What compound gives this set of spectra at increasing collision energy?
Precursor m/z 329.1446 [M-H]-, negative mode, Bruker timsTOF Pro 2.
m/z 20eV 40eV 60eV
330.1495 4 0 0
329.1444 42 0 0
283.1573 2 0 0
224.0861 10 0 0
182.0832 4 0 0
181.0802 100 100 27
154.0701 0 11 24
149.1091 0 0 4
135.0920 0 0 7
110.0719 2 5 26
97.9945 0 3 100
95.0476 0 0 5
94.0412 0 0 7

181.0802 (C9H13N2S-) rules the low-energy spectrum, and 97.9945 (C3H2N2S-) rules the high-energy one.
{"formula": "C17H22N4OS", "name": "3-{4H,5H,6H,7H,8H,9H-cycloocta[d][1,3]thiazol-2-yl}-1-[2-(pyridin-2-yl)ethyl]urea", "smiles": "O=C(NCCc1ccccn1)Nc1nc2c(s1)CCCCCC2"}
